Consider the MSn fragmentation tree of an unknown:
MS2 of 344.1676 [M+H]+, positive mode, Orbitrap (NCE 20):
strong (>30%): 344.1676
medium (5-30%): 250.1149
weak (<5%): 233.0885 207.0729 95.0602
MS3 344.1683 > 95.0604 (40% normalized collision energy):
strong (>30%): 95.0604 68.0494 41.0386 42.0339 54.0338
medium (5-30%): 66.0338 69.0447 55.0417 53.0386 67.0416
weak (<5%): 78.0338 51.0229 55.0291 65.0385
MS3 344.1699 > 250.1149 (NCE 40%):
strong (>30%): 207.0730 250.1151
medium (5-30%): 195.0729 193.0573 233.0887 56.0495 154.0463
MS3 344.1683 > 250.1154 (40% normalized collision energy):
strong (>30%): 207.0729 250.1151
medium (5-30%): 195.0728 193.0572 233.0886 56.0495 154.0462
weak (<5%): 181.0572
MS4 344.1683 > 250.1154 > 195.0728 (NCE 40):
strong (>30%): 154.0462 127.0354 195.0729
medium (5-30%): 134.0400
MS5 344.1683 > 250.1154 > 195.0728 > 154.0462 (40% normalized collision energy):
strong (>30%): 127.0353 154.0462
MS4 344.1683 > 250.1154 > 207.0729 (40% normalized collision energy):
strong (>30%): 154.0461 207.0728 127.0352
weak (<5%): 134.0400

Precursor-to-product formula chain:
C18H20F2N5+ -(C13H13F2N3)-> C5H7N2+
C18H20F2N5+ -(C5H6N2)-> C13H14F2N3+ -(C3H5N)-> C10H9F2N2+ -(C2H3N)-> C8H6F2N+
C18H20F2N5+ -(C5H6N2)-> C13H14F2N3+ -(C2H5N)-> C11H9F2N2+
Formula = C18H19F2N5
Smiles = Cc1cn[nH]c1CNC1CCc2nc(-c3ccc(F)cc3F)cn2C1
